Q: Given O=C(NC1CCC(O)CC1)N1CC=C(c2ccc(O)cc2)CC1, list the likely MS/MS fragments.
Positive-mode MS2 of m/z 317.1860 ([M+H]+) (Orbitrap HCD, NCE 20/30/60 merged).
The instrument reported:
# LESS ABUNDANT, 5-30%
79.054 [C6H7+] 91.054 [C7H7+] 96.081 [C6H10N+] 107.049 [C7H7O+] 114.091 [C6H12NO+] 121.065 [C8H9O+] 135.055 [C7H7N2O+] 137.071 [C7H9N2O+] 159.080 [C11H11O+] 202.086 [C12H12NO2+] 219.113 [C12H15N2O2+]
# ABUNDANT, above 30% of base peak
42.034 [C2H4N+] 56.049 [C3H6N+] 81.070 [C6H9+] 147.080 [C10H11O+] 171.113 [C8H15N2O2+] 176.107 [C11H14NO+] 317.187 [C18H25N2O3+]
